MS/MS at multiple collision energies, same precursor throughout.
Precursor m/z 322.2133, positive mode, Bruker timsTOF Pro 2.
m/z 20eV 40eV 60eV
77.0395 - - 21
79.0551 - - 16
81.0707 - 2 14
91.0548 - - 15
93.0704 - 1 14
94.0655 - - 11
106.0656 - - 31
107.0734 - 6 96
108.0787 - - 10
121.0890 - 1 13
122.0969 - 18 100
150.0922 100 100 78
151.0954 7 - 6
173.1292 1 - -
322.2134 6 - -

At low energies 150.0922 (C9H12NO+) dominates the spectrum; 122.0969 (C8H12N+) does so at high energies.
Question: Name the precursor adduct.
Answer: [M+H]+
Question: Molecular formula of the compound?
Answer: C17H27N3O3
Question: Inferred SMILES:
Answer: CNC(=O)CC1(O)CCCN(Cc2c(C)cc(OC)nc2C)C1
